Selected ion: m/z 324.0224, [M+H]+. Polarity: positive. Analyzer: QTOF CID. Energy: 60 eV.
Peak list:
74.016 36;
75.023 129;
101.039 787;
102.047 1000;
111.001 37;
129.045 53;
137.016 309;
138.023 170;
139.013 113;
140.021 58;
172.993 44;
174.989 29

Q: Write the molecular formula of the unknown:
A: C12H15Cl2NO3S
Q: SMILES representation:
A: CC(NC(=O)CCS(C)(=O)=O)c1cccc(Cl)c1Cl
Q: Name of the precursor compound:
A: N-[1-(2,3-dichlorophenyl)ethyl]-3-methanesulfonylpropanamide
